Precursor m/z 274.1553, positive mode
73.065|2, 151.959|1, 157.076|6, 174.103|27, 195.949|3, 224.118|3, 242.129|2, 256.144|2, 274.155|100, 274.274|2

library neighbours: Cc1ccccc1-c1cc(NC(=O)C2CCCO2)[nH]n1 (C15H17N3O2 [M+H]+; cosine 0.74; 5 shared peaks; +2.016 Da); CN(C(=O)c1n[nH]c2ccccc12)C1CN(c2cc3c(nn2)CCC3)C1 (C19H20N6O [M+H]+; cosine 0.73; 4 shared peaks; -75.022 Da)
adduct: [M+H]+
neutral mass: 273.1477
formula: C15H19N3O2
fragments: 174.103 C10H12N3+; 157.076 C10H9N2+
smiles: c1cn(-c2ccccc2CNC(=O)C(C)COC)cn1
instrument: Orbitrap ID-X
collision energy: 20% (normalized)
